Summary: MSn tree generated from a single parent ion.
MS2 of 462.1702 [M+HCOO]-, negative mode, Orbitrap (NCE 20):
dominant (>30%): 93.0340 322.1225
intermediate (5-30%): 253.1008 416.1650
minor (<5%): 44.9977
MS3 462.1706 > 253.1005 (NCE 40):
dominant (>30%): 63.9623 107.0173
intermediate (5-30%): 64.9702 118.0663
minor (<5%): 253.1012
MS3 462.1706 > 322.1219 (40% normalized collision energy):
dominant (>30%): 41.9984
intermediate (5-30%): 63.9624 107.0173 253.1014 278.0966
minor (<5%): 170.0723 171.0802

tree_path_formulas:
C22H28N3O6S- -(C10H11NO4)-> C12H17N2O2S-
C22H28N3O6S- -(C7H8O3)-> C15H20N3O3S-
Neutral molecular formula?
C21H27N3O4S
Annotation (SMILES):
CCCS(=O)(=O)N1CCc2ccc(NC(=O)NCCOc3ccccc3)cc2C1
